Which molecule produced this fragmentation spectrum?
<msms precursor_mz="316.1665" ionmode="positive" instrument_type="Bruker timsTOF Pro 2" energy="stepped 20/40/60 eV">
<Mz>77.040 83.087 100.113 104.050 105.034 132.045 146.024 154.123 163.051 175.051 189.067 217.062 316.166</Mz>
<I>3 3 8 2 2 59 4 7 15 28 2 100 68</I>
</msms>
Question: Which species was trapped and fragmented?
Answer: [M+H]+
Question: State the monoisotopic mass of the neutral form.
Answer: 315.1583
Question: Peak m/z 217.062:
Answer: C11H9N2O3+
Question: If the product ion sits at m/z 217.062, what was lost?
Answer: C6H13N
Question: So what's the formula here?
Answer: C17H21N3O3
Question: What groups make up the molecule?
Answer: amide, benzene ring, pyrrolidine, pyrimidine
Question: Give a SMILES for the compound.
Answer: CC1(C)CCCN1C(=O)CCn1c(=O)[nH]c(=O)c2ccccc21
